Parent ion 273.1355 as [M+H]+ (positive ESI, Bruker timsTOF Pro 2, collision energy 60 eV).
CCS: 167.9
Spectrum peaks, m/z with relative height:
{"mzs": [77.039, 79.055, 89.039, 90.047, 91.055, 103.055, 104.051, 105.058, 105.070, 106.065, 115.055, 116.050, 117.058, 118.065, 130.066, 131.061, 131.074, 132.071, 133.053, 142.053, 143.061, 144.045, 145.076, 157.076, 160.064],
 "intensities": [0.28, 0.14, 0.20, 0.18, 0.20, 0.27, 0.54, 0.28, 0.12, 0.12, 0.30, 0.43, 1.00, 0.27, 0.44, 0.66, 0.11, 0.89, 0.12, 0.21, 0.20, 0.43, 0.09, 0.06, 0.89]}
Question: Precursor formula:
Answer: C14H17N4O2+
Question: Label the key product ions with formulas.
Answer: 160.064 C9H8N2O+; 131.061 C8H7N2+; 117.058 C8H7N+
Question: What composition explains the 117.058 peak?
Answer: C8H7N+
Question: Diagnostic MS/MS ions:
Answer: 77.039 = phenyl
Question: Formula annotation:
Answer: C14H16N4O2
Question: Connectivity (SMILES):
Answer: CCc1nc(CNc2cccc3c2CCNC3=O)no1
